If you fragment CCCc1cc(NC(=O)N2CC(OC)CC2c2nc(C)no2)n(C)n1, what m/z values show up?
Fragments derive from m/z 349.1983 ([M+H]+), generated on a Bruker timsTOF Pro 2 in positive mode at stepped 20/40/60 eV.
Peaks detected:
peakList <- data.frame(mz = c(100.076, 124.051, 137.059, 166.098, 184.109, 349.199),
  abundance = c(7, 25, 4, 100, 7, 4),
  ion = c("C5H10NO+", "C5H6N3O+", NA, "C8H12N3O+", "C8H14N3O2+", "C16H25N6O3+"))
